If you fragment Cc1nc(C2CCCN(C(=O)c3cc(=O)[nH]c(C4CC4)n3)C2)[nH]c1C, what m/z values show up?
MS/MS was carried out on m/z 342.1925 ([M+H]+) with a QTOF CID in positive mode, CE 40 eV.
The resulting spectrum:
**strong (above 30% of base peak)** 163.1236 [C10H15N2+], 342.1933 [C18H24N5O2+]
**medium (5-30%)** 206.1292 [C11H16N3O+], 150.1155 [C9H14N2+], 275.1511, 109.0763 [C6H9N2+], 151.1216 [C9H15N2+], 135.0553 [C7H7N2O+], 123.0923 [C7H11N2+], 148.0991 [C9H12N2+], 149.1078 [C9H13N2+], 180.1495 [C10H18N3+], 110.0838 [C6H10N2+], 97.0763 [C5H9N2+], 178.1335 [C10H16N3+], 137.0712 [C7H9N2O+]
